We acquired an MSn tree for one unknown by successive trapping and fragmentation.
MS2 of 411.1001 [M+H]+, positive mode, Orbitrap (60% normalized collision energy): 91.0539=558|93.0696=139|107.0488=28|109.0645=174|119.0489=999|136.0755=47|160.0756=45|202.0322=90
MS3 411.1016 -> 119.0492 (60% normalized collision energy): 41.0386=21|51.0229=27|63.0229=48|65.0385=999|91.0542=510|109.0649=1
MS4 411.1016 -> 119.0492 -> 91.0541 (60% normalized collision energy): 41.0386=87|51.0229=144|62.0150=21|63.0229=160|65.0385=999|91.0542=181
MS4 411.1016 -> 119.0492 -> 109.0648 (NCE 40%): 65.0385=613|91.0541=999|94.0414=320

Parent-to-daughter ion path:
C21H19N2O5S+ -(C13H12N2O4S)-> C8H7O+ -(CO)-> C7H7+
formula: C21H18N2O5S
smiles: COc1ccc(-c2ccc(C(=O)O)o2)c(NC(=S)NC(=O)c2ccccc2C)c1
